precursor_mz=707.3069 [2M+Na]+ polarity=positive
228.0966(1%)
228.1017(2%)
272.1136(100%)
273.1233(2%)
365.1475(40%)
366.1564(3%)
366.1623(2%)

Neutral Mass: 342.1580
Formula: C19H22N2O4
Fragments: 365.1475 C19H22N2NaO4+
Smiles: CC1CCC(C(N)=O)CN1C(=O)c1ccc(COc2ccccc2)o1
Instrument: Bruker timsTOF Pro 2
Collision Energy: 60 eV
Ccs: 253.6
